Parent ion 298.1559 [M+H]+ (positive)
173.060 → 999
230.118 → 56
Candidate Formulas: C12H22F3N3S (-0.1 ppm), C17H19N3O2 (+3.0 ppm), C12H19F4N3O (+7.4 ppm), C10H24FN5S2 (+9.8 ppm); 22 CHNOPSFCl formulas within 10 ppm
Formula: C17H19N3O2
Fragments: 230.118 C14H16NO2+; 173.060 C11H9O2+
Smiles: c1cn(CCCNC(=O)c2coc3ccc(CC)cc23)cn1
Name: 5-ethyl-N-[3-(1H-imidazol-1-yl)propyl]-1-benzofuran-3-carboxamide
Instrument: Bruker timsTOF Pro 2
Collision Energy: 40 eV
Ccs: 177.7
